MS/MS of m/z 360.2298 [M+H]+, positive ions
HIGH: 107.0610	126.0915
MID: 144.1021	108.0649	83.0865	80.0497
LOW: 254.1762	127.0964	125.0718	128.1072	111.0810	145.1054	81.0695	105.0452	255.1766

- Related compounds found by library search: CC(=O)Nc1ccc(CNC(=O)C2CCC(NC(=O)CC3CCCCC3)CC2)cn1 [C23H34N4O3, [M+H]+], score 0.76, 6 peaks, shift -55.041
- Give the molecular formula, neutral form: C20H29N3O3
- Which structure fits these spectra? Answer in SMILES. O=C(CC1CCCC1)NC1CCC(C(=O)Nc2cnccc2CO)CC1
- Instrument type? Bruker timsTOF Pro 2
- Collision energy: 40 eV
